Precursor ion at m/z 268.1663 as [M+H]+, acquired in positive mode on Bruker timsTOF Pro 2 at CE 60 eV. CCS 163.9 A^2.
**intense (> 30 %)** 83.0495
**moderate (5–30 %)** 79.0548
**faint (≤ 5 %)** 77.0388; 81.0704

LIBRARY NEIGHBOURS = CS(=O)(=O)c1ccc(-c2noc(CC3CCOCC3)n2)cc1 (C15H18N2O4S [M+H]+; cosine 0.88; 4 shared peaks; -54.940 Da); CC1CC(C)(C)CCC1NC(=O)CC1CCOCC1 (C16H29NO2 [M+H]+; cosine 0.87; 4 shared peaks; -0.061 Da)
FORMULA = C13H21N3O3
FRAGMENTS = 83.0495 C5H7O+; 79.0548 C6H7+
SMILES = CC(=O)NC(C)(C)c1noc(CC2CCOCC2)n1
NAME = N-(2-{5-[(oxan-4-yl)methyl]-1,2,4-oxadiazol-3-yl}propan-2-yl)acetamide
